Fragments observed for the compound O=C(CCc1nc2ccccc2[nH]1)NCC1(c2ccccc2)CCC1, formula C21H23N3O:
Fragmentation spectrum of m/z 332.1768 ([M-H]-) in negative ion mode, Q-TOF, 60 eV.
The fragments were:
large (over 30%): [143.0615]
medium (5 to 30%): [117.0455	130.0540	141.0458	171.0560]
small (up to 5%): [132.0818	145.0773]
CCS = 180.3
